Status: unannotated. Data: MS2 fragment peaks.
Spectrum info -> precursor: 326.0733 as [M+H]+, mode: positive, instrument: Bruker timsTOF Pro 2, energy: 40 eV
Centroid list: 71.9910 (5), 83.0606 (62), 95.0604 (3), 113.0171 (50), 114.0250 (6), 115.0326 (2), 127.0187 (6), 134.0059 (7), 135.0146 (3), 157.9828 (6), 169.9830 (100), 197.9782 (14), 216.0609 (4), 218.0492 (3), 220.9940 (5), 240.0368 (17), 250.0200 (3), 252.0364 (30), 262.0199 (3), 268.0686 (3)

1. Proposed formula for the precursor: C14H17ClN3O2S+
2. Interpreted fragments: 169.9830 C7H5ClNS+, 113.0171 C4H5N2S+, 83.0606 C4H7N2+
3. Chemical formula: C14H16ClN3O2S
4. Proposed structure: CCOCC(=O)Nc1cc(Cl)ccc1Sc1nccn1C
